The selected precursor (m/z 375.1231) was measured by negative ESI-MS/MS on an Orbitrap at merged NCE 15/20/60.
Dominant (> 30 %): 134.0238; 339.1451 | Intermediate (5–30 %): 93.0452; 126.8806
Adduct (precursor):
[M+Cl]-
Identify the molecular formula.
C18H20N4O3
Substructures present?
lactam, urea, benzene ring, pyridine, piperazine
Enter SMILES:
CCOc1ccc(NC(=O)N2CCN(c3cccnc3)C(=O)C2)cc1
